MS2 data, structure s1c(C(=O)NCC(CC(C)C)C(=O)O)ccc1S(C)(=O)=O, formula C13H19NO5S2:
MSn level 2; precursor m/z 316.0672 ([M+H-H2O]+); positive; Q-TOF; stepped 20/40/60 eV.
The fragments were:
77.0387 220 / 91.0548 192 / 93.0704 813 / 97.9826 249 / 111.0812 999 / 126.9851 103 / 188.9682 600 / 316.0684 138
CCS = 177.3
